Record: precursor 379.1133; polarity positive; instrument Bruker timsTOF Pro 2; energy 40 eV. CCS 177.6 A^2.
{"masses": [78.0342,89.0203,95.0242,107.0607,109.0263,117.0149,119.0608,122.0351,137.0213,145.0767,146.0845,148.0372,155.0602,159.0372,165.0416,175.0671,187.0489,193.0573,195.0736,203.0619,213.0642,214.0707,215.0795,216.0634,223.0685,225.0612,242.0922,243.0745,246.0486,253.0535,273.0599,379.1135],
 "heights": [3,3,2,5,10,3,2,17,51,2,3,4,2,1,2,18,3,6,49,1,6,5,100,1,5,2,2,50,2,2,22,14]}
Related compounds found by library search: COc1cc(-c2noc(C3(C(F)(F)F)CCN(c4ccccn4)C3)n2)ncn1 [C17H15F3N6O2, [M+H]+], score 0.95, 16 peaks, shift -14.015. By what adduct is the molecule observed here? [M+H]+. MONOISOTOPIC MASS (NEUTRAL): 378.1052. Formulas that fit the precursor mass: C12H23N6O2PS2 (-0.3 ppm), C21H18F4S (-1.4 ppm), C16H13F3N6O2 (+2.2 ppm), C15H18ClF3N4O2 (-2.7 ppm), C15H23O9P (-5.1 ppm); 151 CHNOPSFCl formulas within 10 ppm. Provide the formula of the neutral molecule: C16H13F3N6O2. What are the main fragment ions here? 273.0599 C10H8F3N4O2+; 215.0795 C10H10F3N2+; 193.0573 C10H7F2N2+; 175.0671 C10H8FN2+; 109.0263 C4H4F3+. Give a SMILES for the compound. Oc1cc(-c2noc(C3(C(F)(F)F)CCN(c4ccccn4)C3)n2)ncn1. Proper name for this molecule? 6-{5-[1-(pyridin-2-yl)-3-(trifluoromethyl)pyrrolidin-3-yl]-1,2,4-oxadiazol-3-yl}pyrimidin-4-ol.
